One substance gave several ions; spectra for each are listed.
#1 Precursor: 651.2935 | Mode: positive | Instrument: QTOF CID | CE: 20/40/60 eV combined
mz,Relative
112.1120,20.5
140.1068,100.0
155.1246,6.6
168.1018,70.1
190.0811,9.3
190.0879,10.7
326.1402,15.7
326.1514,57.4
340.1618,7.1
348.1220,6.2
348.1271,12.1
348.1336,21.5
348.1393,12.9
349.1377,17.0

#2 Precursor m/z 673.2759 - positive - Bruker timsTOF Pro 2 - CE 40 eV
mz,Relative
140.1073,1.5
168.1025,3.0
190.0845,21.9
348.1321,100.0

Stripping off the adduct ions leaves 325.1431 from 651.2935 as [2M+H]+, 325.1433 from 673.2759 as [2M+Na]+.
formula	C18H19N3O3
fragments	from the [2M+Na]+ precursor, 348.1321 C18H19N3NaO3+
smiles	O=C1CCCCCCN1Cc1nc(-c2cc3ccccc3o2)no1
name	1-{[3-(1-benzofuran-2-yl)-1,2,4-oxadiazol-5-yl]methyl}azocan-2-one
